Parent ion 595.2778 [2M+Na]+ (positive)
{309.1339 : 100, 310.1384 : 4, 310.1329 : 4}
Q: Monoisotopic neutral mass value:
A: 286.1430
Q: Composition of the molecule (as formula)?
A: C15H18N4O2
Q: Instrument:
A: Bruker timsTOF Pro 2
Q: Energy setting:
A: 20 eV
Q: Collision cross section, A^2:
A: 244.9
